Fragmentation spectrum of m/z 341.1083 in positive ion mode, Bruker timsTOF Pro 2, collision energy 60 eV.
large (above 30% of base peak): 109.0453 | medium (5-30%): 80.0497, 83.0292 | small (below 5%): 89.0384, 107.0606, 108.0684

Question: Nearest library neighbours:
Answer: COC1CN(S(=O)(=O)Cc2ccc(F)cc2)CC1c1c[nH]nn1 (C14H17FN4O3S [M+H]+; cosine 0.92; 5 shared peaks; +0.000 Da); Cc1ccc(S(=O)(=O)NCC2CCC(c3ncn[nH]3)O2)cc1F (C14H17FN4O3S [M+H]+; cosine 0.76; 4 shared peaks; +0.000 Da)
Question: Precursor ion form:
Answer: [M+H]+
Question: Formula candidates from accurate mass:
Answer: C22H13FN2O (-0.5 ppm), C14H17FN4O3S (+1.4 ppm), C8H17ClF4N6O2 (-8.1 ppm), C12H22ClF4O2P (+8.3 ppm); 91 CHNOPSFCl formulas within 10 ppm
Question: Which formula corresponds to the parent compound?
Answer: C14H17FN4O3S
Question: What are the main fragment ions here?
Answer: 109.0453 C7H6F+, 80.0497 C5H6N+
Question: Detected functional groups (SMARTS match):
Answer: methoxy; sulfonamide; benzene ring; pyrrolidine; aryl fluoride
Question: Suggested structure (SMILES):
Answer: COC1CN(S(=O)(=O)Cc2ccccc2F)CC1c1c[nH]nn1
